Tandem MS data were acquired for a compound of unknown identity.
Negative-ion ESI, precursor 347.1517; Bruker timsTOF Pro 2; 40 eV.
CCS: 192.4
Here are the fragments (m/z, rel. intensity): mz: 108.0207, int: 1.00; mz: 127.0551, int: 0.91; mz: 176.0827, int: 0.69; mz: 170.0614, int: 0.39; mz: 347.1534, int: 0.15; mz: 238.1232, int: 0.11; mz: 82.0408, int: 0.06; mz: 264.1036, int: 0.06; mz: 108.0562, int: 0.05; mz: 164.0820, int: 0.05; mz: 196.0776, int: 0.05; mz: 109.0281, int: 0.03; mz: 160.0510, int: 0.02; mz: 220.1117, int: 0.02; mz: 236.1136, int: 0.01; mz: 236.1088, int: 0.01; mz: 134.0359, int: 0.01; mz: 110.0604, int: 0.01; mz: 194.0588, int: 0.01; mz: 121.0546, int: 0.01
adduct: [M-H]-
formula: C20H20N4O2
smiles: O=C(Nc1cn[nH]c1)C1CCN(C(=O)c2cccc3ccccc23)CC1
